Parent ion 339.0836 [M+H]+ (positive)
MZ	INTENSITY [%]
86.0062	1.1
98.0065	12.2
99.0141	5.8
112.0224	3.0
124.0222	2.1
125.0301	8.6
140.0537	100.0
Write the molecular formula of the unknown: C15H18N2O3S2. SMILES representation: n1ccsc1C(C)(CC)NS(=O)(=O)c1ccc2c(c1)CCO2. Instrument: Bruker timsTOF Pro 2. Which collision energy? 20/40/60 eV combined. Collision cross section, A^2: 175.6.
